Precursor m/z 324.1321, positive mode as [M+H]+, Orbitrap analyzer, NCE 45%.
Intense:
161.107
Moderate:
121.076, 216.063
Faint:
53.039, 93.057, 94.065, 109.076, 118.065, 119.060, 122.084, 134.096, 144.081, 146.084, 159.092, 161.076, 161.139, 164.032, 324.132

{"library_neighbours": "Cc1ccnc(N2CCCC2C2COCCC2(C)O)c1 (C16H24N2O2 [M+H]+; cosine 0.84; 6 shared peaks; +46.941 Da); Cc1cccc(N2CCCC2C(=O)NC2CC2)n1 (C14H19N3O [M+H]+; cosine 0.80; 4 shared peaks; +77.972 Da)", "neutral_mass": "323.1245", "candidate_formulas": "C8H18ClF4N7 (0.0 ppm), C16H16F3N3O (+0.9 ppm), C13H18ClN7O (-4.1 ppm), C10H21N5O5S (-4.7 ppm); 22 CHNOPSFCl formulas within 5 ppm", "formula": "C16H16F3N3O", "fragments": "216.063 C10H9F3NO+, 161.107 C10H13N2+, 122.084 C7H10N2+, 121.076 C7H9N2+", "smiles": "Cc1cc(N2CCC(Oc3ccc(C(F)(F)F)cn3)C2)ccn1"}
